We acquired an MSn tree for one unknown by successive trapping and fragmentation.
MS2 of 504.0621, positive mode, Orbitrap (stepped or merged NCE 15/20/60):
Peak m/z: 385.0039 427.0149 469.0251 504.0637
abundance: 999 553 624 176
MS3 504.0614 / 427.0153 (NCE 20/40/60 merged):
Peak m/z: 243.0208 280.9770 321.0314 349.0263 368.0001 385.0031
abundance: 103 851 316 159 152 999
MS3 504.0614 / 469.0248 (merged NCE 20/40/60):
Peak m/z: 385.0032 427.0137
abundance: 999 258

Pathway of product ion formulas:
C24H20Cl2NO7+, minus C2H7NO2 gives C22H13Cl2O5+
C24H20Cl2NO7+, minus H5NO gives C24H15Cl2O6+
How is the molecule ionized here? [M+NH4]+. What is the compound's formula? C24H16Cl2O7. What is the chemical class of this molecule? Benzopyrans / 1-benzopyrans. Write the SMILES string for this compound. CC(=O)Oc1cc2c(cc1Cl)C(c1ccccc1C(=O)O)c1cc(Cl)c(OC(C)=O)cc1O2.
